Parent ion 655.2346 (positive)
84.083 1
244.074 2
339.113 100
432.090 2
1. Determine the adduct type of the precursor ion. [2M+Na]+
2. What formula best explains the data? C17H17FN2O3
3. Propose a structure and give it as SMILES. O=C(NCc1ccnc(OCC2CC2)c1)c1ccc(O)cc1F
4. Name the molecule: N-{[2-(cyclopropylmethoxy)pyridin-4-yl]methyl}-2-fluoro-4-hydroxybenzamide
5. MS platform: Bruker timsTOF Pro 2
6. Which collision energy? 40 eV
7. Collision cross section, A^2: 249.2
